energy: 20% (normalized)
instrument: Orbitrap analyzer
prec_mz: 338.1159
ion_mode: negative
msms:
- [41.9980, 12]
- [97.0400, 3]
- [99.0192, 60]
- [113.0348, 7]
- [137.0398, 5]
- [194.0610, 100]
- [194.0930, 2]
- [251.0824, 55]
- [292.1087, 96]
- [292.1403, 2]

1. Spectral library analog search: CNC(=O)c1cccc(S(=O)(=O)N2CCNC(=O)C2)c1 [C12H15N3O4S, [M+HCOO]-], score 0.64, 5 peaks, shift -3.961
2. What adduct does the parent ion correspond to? [M+HCOO]-
3. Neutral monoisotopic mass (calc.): 293.1176
4. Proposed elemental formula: C14H16FN3O3
5. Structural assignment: Cc1nocc1NC(=O)NCC(C)(O)c1ccc(F)cc1
